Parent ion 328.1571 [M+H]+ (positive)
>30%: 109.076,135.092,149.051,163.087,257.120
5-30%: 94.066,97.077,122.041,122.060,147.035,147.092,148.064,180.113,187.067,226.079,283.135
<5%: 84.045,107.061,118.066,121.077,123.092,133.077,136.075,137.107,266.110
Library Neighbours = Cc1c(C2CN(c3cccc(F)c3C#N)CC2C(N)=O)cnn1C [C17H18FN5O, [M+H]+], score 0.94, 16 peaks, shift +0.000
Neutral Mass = 327.1495
Candidate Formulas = C17H18FN5O (+0.9 ppm), C13H23F2NO6 (+1.5 ppm), C16H25NO4S (-1.9 ppm), C16H23ClFN3O (-4.7 ppm), C19H21NO4 (+8.5 ppm); 36 CHNOPSFCl formulas within 10 ppm
Formula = C17H18FN5O
Fragments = 257.120 C14H14FN4+, 163.087 C9H11N2O+, 149.051 C8H6FN2+, 135.092 C8H11N2+, 109.076 C6H9N2+
Smiles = Cc1c(C2CN(c3ccc(F)cc3C#N)CC2C(N)=O)cnn1C
Instrument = Bruker timsTOF Pro 2
Collision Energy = 40 eV
Ccs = 253.6
